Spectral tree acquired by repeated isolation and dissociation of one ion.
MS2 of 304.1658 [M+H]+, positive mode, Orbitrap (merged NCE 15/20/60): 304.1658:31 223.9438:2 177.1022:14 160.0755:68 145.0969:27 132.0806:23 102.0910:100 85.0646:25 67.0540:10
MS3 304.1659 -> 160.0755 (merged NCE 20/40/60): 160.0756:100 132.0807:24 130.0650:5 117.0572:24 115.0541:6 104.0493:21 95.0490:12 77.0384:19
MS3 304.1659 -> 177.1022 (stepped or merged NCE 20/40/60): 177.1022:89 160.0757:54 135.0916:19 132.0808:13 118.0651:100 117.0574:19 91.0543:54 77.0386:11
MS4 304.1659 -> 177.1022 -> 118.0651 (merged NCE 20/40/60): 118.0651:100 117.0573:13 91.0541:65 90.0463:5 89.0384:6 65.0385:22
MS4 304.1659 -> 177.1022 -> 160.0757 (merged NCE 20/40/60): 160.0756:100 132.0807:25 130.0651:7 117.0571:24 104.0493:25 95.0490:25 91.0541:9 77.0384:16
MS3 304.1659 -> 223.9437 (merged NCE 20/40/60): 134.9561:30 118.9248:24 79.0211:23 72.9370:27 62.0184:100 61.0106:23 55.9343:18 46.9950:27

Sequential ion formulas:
C16H22N3O3+ -(C6H12N2O2)-> C10H10NO+
C16H22N3O3+ -(C6H9NO2)-> C10H13N2O+ -(C2H5NO)-> C8H8N+
C16H22N3O3+ -(C6H9NO2)-> C10H13N2O+ -(H3N)-> C10H10NO+
{"formula": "C16H21N3O3", "smiles": "O=C(NCC1CCCO1)NC1CC(=O)N(c2ccccc2)C1"}
